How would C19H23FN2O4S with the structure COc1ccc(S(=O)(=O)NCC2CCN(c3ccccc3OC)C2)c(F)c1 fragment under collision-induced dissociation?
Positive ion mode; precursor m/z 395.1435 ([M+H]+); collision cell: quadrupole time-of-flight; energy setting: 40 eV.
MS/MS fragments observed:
120.0449 (I=8) "C7H6NO+"
121.0534 (I=14)
123.0687 (I=21)
125.0402 (I=4) "C7H6FO+"
134.0607 (I=10)
135.0687 (I=10)
136.0761 (I=50) "C8H10NO+"
141.0353 (I=15)
146.0971 (I=4)
149.0840 (I=5) "C9H11NO+"
160.0767 (I=6)
161.0842 (I=8)
162.0922 (I=20)
174.0921 (I=47)
176.1083 (I=13)
188.1078 (I=29)
189.0022 (I=41) "C7H6FO3S+"
189.1155 (I=100)
206.1418 (I=10) "C12H18N2O+"
395.1444 (I=51) "C19H24FN2O4S+"
